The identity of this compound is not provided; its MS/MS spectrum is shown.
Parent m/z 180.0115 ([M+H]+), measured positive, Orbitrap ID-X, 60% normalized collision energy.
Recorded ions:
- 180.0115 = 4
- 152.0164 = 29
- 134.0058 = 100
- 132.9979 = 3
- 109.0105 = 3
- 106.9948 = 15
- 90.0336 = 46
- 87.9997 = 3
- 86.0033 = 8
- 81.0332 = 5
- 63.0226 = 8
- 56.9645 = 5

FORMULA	C8H5NO2S
NAME	Benzothiazole-2-carboxylic acid
SMILES	O=C(O)c1nc2ccccc2s1
